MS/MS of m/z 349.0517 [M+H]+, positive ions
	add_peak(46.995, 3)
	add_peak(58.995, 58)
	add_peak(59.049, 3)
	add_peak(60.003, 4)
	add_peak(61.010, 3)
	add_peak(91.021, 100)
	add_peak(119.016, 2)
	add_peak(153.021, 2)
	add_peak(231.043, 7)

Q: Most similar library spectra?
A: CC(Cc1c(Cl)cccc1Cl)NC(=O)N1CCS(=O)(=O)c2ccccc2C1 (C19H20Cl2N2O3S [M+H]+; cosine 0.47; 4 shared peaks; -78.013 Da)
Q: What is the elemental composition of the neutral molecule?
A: C15H13ClN4O2S
Q: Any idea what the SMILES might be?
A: CC(Sc1ccc2nnc(-c3ccc(Cl)cc3)n2n1)C(=O)OC
Q: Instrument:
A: Orbitrap ID-X
Q: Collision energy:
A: 60% (normalized)
